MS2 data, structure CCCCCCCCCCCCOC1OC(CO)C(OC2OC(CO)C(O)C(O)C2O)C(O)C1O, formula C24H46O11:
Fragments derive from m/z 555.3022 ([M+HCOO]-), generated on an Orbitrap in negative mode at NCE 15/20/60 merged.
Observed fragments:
W (≤ 5 %): 55.019 [C3H3O-] / 83.013 [C4H3O2-] / 113.024 [C5H5O3-] / 179.055 [C6H11O6-]
M (5–30 %): 71.013 [C3H3O2-] / 85.029 [C4H5O2-] / 89.024 [C3H5O3-] / 101.024 [C4H5O3-]
S (> 30 %): 59.013 [C2H3O2-] / 509.295 [C24H45O11-]
